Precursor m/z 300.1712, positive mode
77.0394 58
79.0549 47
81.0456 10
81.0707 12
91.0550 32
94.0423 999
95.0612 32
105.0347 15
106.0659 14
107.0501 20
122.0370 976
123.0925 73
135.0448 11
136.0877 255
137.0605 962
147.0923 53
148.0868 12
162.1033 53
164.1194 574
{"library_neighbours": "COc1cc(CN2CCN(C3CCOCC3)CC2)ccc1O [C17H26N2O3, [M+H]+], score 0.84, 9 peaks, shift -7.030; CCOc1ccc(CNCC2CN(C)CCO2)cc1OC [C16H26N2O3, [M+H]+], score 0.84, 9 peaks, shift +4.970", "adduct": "[M+H]+", "neutral_mass": "299.1634", "formula": "C17H21N3O2", "fragments": "164.1194 C9H14N3+, 162.1033 C9H12N3+, 147.0923 C9H11N2+, 137.0605 C8H9O2+, 136.0877 C7H10N3+, 91.0550 C7H7+, 79.0549 C6H7+, 77.0394 C6H5+", "groups": "phenol, methoxy, benzene ring, pyrimidine", "smiles": "COc1ccc(CNc2nc(C)nc3c2CCCC3)cc1O", "instrument": "Bruker timsTOF Pro 2", "collision_energy": "60 eV", "ccs": "178.8"}
